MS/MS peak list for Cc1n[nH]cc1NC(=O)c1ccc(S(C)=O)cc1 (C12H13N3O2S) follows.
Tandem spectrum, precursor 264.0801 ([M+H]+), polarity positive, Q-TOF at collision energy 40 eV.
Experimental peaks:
>30%: 151.993; 153.000; 201.090 | 5-30%: 96.003; 104.026; 123.998; 151.022; 153.989
CCS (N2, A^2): 173.4
